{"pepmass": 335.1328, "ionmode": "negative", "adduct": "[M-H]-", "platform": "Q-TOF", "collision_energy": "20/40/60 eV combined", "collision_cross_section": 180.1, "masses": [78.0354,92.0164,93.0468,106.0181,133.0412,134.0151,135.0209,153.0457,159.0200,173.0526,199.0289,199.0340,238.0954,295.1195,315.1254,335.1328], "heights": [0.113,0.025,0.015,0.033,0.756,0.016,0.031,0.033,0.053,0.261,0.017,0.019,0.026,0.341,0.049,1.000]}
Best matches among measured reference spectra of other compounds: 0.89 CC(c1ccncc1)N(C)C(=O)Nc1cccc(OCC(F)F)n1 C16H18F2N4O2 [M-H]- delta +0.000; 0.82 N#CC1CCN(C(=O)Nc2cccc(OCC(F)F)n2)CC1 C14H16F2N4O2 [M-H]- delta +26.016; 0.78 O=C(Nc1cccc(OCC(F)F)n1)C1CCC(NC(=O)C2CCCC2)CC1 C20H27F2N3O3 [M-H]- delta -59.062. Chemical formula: C16H18F2N4O2. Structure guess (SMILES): CC(c1cccnc1)N(C)C(=O)Nc1cccc(OCC(F)F)n1. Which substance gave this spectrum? 3-[6-(2,2-difluoroethoxy)pyridin-2-yl]-1-methyl-1-[1-(pyridin-3-yl)ethyl]urea.
